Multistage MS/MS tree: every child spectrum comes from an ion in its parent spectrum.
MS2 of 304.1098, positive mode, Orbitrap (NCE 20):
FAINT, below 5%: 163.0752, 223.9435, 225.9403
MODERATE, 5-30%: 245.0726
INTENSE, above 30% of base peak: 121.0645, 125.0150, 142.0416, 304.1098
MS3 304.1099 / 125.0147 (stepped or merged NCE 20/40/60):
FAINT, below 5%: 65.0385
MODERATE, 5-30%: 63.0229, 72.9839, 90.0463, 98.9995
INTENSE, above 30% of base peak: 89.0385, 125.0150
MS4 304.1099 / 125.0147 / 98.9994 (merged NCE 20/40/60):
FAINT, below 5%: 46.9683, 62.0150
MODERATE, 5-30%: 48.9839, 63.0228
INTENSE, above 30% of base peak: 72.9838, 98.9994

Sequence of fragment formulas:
C17H19ClNO2+, minus C10H13NO2 gives C7H6Cl+, minus C2H2 gives C5H4Cl+
Q: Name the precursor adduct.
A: [M+H]+
Q: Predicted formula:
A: C17H18ClNO2
Q: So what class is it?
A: Benzenoids / Phenol ethers
Q: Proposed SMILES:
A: COc1ccc(CCC(=O)NCc2ccccc2Cl)cc1
Q: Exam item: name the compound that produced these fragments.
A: N-(2-chlorobenzyl)-3-(4-methoxyphenyl)propanamide
